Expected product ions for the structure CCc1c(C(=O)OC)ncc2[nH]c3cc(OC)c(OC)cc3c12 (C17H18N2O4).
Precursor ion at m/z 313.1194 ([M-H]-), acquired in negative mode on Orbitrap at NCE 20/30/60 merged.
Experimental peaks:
196.0634	5
255.0766	100
283.0713	60
297.0870	5
298.0947	89
313.1182	58
